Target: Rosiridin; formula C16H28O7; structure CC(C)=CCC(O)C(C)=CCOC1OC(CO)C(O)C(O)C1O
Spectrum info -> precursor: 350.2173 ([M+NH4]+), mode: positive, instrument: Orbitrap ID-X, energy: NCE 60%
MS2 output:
(43.018,20) [C2H3O+] (55.054,59) [C4H7+] (61.028,24) [C2H5O2+] (69.033,41) [C4H5O+] (69.070,99) [C5H9+] (79.054,21) [C6H7+] (85.028,98) [C4H5O2+] (91.054,43) [C7H7+] (93.070,100) [C7H9+] (95.085,21) [C7H11+] (97.028,26) [C5H5O2+] (107.085,91) [C8H11+]
